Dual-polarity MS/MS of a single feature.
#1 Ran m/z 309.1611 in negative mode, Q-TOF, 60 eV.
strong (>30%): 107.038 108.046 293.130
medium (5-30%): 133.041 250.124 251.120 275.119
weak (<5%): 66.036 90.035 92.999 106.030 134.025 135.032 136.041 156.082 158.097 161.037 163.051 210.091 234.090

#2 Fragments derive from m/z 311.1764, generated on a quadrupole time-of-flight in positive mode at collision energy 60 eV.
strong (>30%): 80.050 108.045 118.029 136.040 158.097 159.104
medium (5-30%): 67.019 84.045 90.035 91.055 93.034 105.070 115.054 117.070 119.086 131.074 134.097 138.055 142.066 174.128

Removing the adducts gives 310.1684 from 309.1611 as [M-H]-, 310.1691 from 311.1764 as [M+H]+.
formula	C19H22N2O2
fragments	from the [M+H]+ precursor, 159.104 C11H13N+; 158.097 C11H12N+; 136.040 C7H6NO2+; 108.045 C6H6NO+; 80.050 C5H6N+
smiles	Cc1nc(O)ccc1C(=O)N1CCc2cc(C(C)C)ccc2C1
